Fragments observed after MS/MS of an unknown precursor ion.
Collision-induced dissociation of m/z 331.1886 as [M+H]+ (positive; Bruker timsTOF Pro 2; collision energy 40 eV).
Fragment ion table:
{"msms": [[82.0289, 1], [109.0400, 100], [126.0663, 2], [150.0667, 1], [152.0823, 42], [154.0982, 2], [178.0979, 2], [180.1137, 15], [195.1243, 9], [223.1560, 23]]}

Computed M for [M+H]+: 331.1886 - 1.0073 = 330.1813
Of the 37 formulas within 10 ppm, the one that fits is C16H22N6O2 (+2.7 ppm, RDBE 9).
Fragment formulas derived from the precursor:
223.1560 C11H19N4O+, loss of C5H4N2O
195.1243 C9H15N4O+, loss of C7H8N2O
180.1137 C9H14N3O+, loss of C7H9N3O
152.0823 C7H10N3O+, loss of C9H13N3O
109.0400 C5H5N2O+, loss of C11H18N4O
Cleaved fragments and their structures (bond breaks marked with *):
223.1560 *N1CCN(c2nc(C)cc(OCC)n2)CC1
195.1243 *N1CCN(C(=O)c2cn[nH]c2C)CC1
109.0400 *C(=O)c1cn[nH]c1C
Identified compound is 4-ethoxy-6-methyl-2-[4-(5-methyl-1H-pyrazole-4-carbonyl)piperazin-1-yl]pyrimidine; C16H22N6O2; O(CC)c1cc(C)nc(N2CCN(C(=O)c3cn[nH]c3C)CC2)n1
